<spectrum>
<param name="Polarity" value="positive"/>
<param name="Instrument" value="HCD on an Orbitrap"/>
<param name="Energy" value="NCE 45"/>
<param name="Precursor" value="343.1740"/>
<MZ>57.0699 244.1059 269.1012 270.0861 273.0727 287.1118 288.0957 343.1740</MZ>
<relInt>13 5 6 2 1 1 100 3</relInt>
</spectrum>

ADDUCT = [M+H]+
FORMULA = C16H21F3N4O
FRAGMENTS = 269.1012 C12H12F3N4+, 244.1059 C11H13F3N3+, 57.0699 C4H9+
SMILES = CC(C)(C)c1cc(C(F)(F)F)n2nc(C(=O)NCC(C)C)cc2n1
